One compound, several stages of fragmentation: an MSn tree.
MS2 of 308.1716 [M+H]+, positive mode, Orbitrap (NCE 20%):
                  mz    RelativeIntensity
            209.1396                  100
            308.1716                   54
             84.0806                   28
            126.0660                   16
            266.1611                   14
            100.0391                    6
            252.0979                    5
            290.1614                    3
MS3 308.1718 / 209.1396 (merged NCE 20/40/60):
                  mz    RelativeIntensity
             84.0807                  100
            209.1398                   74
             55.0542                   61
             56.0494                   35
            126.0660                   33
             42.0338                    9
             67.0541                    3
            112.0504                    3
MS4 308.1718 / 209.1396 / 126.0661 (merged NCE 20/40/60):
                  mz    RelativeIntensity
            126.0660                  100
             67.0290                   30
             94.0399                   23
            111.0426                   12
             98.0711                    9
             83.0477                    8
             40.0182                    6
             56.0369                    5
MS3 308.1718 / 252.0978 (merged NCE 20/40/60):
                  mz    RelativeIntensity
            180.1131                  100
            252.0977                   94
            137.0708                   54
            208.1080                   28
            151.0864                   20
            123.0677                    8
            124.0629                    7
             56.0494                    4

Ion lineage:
C14H22N5O3+, minus C4H5NO2 gives C10H17N4O+, minus C5H9N gives C5H8N3O+
{"formula": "C14H21N5O3", "name": "N-(2-{4-[(3-METHOXYPYRAZIN-2-YL)AMINO]PIPERIDIN-1-YL}-2-OXOETHYL)ACETAMIDE", "smiles": "COc1nccnc1NC1CCN(C(=O)CNC(C)=O)CC1"}
